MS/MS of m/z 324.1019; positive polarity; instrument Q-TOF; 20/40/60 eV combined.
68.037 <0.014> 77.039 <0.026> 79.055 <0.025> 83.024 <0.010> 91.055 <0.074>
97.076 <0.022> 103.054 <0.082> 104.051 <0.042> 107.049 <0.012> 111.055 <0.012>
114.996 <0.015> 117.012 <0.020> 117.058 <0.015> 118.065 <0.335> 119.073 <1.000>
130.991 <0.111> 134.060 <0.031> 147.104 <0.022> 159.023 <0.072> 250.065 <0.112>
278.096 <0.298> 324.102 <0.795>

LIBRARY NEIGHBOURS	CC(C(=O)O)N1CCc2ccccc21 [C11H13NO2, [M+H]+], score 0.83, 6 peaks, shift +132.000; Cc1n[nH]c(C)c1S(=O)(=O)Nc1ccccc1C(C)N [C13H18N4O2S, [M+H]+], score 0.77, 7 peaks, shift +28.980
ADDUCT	[M+H]+
FORMULA	C14H17N3O4S
PRECURSOR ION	C14H18N3O4S+
FRAGMENTS	278.096 C13H16N3O2S+, 119.073 C8H9N+, 118.065 C8H8N+
NEUTRAL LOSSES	CH2O2 (formic acid (or H2O + CO)) to 278.096
DIAGNOSTIC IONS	91.055 = benzyl/tropylium, 77.039 = phenyl
GROUPS	carboxylic acid; sulfonamide; benzene ring; pyrazole
SMILES	CCn1nccc1S(=O)(=O)NC(Cc1ccccc1)C(=O)O
